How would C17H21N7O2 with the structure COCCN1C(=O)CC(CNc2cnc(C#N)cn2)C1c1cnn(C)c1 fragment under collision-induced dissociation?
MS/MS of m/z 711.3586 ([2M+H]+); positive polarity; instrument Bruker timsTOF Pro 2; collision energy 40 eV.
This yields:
236.143 34
225.139 9
224.140 100 C11H18N3O2+
204.112 13 C11H14N3O+
154.089 41
149.070 4 C8H9N2O+
142.086 54 C7H12NO2+
Collision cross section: 260.3
